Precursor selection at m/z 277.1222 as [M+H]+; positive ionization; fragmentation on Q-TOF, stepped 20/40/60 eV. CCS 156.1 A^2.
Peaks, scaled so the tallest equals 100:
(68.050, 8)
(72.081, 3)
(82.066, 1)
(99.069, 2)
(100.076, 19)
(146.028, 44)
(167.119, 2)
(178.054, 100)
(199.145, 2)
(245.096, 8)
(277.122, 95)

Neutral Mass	276.1144
Precursor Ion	C11H21N2O4S+
Fragments	245.096 C10H17N2O3S+, 178.054 C6H12NO3S+, 146.028 C5H8NO2S+, 100.076 C5H10NO+, 68.050 C4H6N+
Neutral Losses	CH4O (methanol) to 245.096
Formula	C11H20N2O4S
Rdbe	3
Groups	amide; methoxy; sulfonamide; pyrrolidine
Smiles	COC1CC(C(=O)N2CCCC2)N(S(C)(=O)=O)C1
